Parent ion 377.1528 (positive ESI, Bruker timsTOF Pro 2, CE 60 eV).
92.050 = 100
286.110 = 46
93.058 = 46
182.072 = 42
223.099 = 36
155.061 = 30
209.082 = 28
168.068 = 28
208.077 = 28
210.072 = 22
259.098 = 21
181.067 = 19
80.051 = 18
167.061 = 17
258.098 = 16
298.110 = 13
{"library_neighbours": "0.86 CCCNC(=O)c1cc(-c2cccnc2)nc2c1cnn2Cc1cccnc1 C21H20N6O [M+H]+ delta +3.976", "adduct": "[M+H]+", "candidate_formulas": "C11H26ClFN6O3S (-1.2 ppm), C20H17FN6O (+2.0 ppm), C10H25ClN6O7 (-4.8 ppm), C11H25FN4O7S (+7.2 ppm), C19H24F4OS (-7.6 ppm); 106 CHNOPSFCl formulas within 10 ppm", "formula": "C20H17FN6O", "fragments": "298.110 C15H13FN5O+; 286.110 C14H13FN5O+; 223.099 C10H12FN4O+; 209.082 C12H9N4+; 92.050 C3H7FNO+", "groups": "amide; pyridine; pyrazole", "smiles": "O=C(NCCF)c1cc(-c2cccnc2)nc2c1cnn2Cc1cccnc1"}
